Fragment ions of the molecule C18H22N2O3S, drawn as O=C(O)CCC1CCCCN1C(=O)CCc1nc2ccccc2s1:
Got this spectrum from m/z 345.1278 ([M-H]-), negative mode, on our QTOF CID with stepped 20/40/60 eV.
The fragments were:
+++, > 30 % | 156.1042 345.1267
++, 5–30 % | 156.0973 136.0763 123.0139 138.0938 134.0061
CCS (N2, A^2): 197.3
